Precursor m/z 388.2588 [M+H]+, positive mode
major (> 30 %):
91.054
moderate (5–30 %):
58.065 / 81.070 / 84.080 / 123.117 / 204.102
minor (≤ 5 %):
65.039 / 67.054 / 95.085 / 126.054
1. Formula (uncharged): C22H33N3O3
2. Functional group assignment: amide; lactam; secondary amine; benzene ring; piperidine; morpholine
3. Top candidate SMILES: CC1OCC(=O)N(Cc2ccccc2)C1C(=O)NC1CC(C)(C)NC(C)(C)C1
4. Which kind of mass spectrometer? Orbitrap ID-X
5. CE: NCE 60
